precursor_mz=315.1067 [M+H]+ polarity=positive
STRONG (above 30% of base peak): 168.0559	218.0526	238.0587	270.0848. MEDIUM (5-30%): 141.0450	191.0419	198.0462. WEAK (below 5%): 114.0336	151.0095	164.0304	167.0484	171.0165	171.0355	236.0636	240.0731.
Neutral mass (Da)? 314.0991
Possible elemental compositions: C13H13F3N4O2 (+1.2 ppm), C11H18N6OS2 (+3.4 ppm), C11H19FO9 (-6.0 ppm); 55 CHNOPSFCl formulas within 10 ppm
Molecular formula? C13H13F3N4O2
What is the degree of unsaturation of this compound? 8
Which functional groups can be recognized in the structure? amide, methoxy, nitrile, pyridine, pyrrolidine, trifluoromethyl
Annotated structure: COC1CC(C(N)=O)N(c2nc(C(F)(F)F)ccc2C#N)C1
Instrument: Bruker timsTOF Pro 2
Energy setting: 20/40/60 eV combined
CCS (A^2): 242.4
